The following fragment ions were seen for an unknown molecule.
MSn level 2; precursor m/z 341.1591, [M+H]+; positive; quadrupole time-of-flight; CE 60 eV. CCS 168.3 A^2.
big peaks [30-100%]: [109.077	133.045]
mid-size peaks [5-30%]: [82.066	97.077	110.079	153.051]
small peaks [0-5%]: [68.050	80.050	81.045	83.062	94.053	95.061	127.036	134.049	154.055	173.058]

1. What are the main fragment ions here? 153.051 C9H7F2+; 133.045 C9H6F+; 109.077 C6H9N2+; 97.077 C5H9N2+; 83.062 C4H7N2+
2. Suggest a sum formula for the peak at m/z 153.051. C9H7F2+
3. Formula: C16H19F3N4O
4. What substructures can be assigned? urea, benzene ring, pyrazole, trifluoromethyl
5. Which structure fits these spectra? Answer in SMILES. C(CNC(=O)NC(C)c1ccc(C(F)(F)F)cc1)c1ccnn1C
